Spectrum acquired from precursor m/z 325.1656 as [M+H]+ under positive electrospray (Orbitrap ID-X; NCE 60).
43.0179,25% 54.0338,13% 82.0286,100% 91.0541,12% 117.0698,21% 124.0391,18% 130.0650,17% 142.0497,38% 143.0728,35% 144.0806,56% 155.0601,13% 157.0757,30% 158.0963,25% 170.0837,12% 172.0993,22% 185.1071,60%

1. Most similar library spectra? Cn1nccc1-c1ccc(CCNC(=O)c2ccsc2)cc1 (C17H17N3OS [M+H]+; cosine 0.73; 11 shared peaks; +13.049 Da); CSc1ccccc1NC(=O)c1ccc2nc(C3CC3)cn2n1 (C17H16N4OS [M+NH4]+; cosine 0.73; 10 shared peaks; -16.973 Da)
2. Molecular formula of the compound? C18H20N4O2
3. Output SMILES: Cc1noc(C)c1C(=O)NCCc1ccc(-c2cnn(C)c2)cc1
